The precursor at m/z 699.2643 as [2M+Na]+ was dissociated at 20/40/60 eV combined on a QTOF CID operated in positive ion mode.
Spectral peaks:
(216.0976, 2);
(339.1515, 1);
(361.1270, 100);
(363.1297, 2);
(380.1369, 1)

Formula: C18H18N4O3
Fragments: 361.1270 C18H18N4NaO3+
